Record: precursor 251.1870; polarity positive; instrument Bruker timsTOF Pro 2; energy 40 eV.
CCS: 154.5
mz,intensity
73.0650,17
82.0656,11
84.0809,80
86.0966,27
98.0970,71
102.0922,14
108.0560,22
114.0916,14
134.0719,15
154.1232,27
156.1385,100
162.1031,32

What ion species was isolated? [M+H]+. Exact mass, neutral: 250.1794. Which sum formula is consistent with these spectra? C13H22N4O. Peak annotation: 162.1031 C9H12N3+, 156.1385 C9H18NO+, 98.0970 C6H12N+, 86.0966 C5H12N+, 84.0809 C5H10N+. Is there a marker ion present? 84.0809 = tetrahydropyridinium (piperidine type). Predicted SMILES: CCC(O)CN1CCC(Nc2cccnn2)CC1.
